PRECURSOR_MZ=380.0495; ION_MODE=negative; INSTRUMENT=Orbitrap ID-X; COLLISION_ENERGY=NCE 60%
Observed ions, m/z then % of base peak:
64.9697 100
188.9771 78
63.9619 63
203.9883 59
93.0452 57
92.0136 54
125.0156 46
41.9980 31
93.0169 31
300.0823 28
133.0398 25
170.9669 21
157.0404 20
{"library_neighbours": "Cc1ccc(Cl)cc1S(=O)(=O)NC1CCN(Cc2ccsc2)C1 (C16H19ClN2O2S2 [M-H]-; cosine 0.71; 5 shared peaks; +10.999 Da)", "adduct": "[M+Cl]-", "formula": "C15H20ClNO4S", "fragments": "300.0823 C14H19ClNO2S-; 203.9883 C7H7ClNO2S-; 170.9669 C7H4ClOS-; 64.9697 HO2S-; 63.9619 O2S-", "smiles": "Cc1ccc(Cl)cc1S(=O)(=O)N1CCCC(CCC(=O)O)C1"}
